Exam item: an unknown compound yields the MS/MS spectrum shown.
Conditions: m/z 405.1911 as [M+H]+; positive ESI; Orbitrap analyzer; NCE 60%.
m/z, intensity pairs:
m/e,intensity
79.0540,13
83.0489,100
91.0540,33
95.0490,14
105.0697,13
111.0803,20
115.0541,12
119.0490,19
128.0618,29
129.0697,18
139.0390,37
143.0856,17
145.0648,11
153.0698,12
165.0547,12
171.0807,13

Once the [M+H]+ adduct is accounted for, M = 405.1911 - 1.0073 = 404.1838 Da.
60 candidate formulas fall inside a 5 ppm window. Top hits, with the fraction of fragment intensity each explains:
C22H28O7 +0.8 ppm, 100%
C13H22F2N10O3 -1.5 ppm, 97%
C23H24N4O3 -2.5 ppm, 100%
C14H26FN8O3P -2.8 ppm, 97%
Tie-break: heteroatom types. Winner C22H28O7 (+0.8 ppm, RDBE 9); runner-up C23H24N4O3 needs more element kinds.
Reading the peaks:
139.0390 C7H7O3+, loss of C15H22O4
129.0697 C10H9+, loss of C12H20O7
128.0618 C10H8+, loss of C12H21O7
119.0490 C8H7O+, loss of C14H22O6
111.0803 C7H11O+, loss of C15H18O6
91.0540 C7H7+, loss of C15H22O7
83.0489 C5H7O+, loss of C17H22O6
Fragment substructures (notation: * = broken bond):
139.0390 *c1oc(=O)cc(OC)c1C
Classify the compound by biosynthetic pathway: Polyketides > Linear polyketides > Linear polyenes
Which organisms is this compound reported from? Pochonia bulbillosa
Everything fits Asteltoxin C, C22H28O7, SMILES COc1cc(=O)oc(C=CC=CC=CC2OC3OC(C)C(C)(O)C3(C)C2O)c1C.
